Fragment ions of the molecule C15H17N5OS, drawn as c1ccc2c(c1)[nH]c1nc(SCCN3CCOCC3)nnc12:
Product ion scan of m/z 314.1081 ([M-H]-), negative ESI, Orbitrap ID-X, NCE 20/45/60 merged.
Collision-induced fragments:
mz,intensity
314.1089,999
201.0241,662
142.0411,409
172.0102,176
227.0400,108
57.9755,51
41.0142,43
167.0364,34
169.0521,24
